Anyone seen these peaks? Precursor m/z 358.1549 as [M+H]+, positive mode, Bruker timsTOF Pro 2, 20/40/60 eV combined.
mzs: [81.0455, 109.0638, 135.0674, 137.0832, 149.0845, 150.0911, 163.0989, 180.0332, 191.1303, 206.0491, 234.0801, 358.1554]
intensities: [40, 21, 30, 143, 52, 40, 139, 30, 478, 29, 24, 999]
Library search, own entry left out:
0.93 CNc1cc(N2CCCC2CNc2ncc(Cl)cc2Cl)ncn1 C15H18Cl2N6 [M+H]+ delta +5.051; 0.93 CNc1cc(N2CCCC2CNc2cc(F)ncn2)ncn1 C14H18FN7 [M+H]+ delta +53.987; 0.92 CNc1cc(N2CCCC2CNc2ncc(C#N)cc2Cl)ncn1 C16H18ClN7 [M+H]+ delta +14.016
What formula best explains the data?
C17H20ClN7
Determine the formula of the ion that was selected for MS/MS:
C17H21ClN7+
Substructures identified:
nitrile; pyridine; pyrrolidine; pyrimidine; aryl chloride
Give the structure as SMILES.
CNc1cc(N2CCCC2CNc2nc(C)c(C#N)cc2Cl)ncn1
